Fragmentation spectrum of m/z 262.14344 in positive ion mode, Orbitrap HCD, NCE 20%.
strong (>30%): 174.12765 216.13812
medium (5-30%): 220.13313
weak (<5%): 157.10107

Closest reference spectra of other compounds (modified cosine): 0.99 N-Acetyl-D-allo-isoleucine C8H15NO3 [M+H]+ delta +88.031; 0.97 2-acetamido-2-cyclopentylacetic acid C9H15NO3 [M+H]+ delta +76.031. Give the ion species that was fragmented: [M+H]+. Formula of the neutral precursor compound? C15H19NO3. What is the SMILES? CC(=O)NC1(C(=O)O)CCC(c2ccccc2)CC1.
